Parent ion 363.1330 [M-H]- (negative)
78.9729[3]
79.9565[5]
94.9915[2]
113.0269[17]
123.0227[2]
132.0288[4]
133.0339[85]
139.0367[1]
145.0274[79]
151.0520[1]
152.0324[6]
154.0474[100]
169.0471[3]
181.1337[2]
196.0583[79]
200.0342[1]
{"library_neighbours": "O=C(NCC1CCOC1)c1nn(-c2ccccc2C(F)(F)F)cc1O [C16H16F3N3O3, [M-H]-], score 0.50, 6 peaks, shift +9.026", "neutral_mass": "364.1399", "formula": "C19H19F3N2O2", "smiles": "CC(=O)NC(CC(=O)NCc1ccc(C(F)(F)F)cc1)c1ccccc1", "name": "3-acetamido-3-phenyl-N-{[4-(trifluoromethyl)phenyl]methyl}propanamide", "instrument": "Bruker timsTOF Pro 2", "collision_energy": "60 eV", "ccs": "185.9"}
